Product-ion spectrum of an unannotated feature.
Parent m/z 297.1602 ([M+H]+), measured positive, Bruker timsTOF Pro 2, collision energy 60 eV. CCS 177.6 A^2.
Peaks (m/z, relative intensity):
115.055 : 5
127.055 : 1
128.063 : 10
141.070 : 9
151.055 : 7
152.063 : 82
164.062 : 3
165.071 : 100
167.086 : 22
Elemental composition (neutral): C18H20N2O2
Key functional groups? amide, tertiary amine, benzene ring, morpholine
SMILES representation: NC(=O)C1CN(Cc2cccc(-c3ccccc3)c2)CCO1
